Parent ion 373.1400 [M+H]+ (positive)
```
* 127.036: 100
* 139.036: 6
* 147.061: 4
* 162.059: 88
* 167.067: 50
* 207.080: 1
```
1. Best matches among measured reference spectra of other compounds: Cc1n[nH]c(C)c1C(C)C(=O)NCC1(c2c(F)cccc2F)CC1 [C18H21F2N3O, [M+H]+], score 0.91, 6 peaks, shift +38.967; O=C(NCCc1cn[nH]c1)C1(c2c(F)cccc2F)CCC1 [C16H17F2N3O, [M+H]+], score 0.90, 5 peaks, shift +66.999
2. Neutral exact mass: 372.1319
3. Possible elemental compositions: C17H22F2N2O3S (+2.2 ppm), C9H18F6N6O3 (-4.7 ppm), C10H19F3N8O2S (+6.3 ppm), C11H23Cl2FN8O (-7.7 ppm), C15H21F5N2OS (+8.7 ppm); 110 CHNOPSFCl formulas within 10 ppm
4. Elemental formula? C17H22F2N2O3S
5. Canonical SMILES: N(C)(CC(=O)NC1(c2c(F)cccc2F)CCC1)C1CCS(=O)(=O)C1
6. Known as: N-[1-(2,6-difluorophenyl)cyclobutyl]-2-[(1,1-dioxo-1lambda6-thiolan-3-yl)(methyl)amino]acetamide
7. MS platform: Bruker timsTOF Pro 2
8. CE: 40 eV
9. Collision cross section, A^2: 183.0
